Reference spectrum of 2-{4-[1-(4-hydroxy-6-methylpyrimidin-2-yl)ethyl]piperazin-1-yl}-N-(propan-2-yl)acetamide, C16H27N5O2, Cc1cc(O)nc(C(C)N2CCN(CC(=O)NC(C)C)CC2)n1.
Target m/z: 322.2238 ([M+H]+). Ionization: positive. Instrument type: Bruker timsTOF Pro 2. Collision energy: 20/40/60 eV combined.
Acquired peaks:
212.176/100 "C11H22N3O+"; 322.224/49 "C16H28N5O2+"; 125.108/46 "C7H13N2+"; 112.100/26 "C6H12N2+"; 97.077/19 "C5H9N2+"; 82.065/11 "C5H8N+"; 98.084/6 "C5H10N2+"; 111.093/6 "C6H11N2+"
